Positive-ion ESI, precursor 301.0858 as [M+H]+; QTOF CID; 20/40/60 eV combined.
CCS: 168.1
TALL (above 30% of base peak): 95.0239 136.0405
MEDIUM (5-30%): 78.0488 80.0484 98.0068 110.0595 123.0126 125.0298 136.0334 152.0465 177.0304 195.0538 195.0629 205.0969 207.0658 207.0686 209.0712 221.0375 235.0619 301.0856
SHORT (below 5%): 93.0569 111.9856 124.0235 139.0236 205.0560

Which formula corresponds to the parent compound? C15H13ClN4O. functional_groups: amide, benzene ring, indole, pyrazole, aryl chloride. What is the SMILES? O=C(c1cn[nH]c1)N1CCn2c(cc3c(Cl)cccc32)C1.
